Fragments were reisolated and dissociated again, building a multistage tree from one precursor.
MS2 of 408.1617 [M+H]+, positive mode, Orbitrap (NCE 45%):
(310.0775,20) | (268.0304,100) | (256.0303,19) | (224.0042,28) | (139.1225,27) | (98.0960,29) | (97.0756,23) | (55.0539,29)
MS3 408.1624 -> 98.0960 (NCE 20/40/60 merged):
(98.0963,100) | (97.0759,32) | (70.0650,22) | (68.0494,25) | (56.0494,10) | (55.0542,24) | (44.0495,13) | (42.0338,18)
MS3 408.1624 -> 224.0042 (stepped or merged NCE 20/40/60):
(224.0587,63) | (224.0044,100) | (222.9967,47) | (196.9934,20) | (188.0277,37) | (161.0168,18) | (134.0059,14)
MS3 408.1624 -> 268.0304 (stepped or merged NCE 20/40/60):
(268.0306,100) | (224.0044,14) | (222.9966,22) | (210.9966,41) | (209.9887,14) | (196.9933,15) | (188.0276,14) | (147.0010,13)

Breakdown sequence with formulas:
C19H27ClN5OS+ -(C13H15ClN4OS)-> C6H12N+
C19H27ClN5OS+ -(C10H20N2O)-> C9H7ClN3S+
C19H27ClN5OS+ -(C8H16N2)-> C11H11ClN3OS+
- Proposed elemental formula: C19H26ClN5OS
- Structural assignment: Clc1nc(N2CCOCC2)c2sc(CN3CCN(CC4CC4)CC3)cc2n1
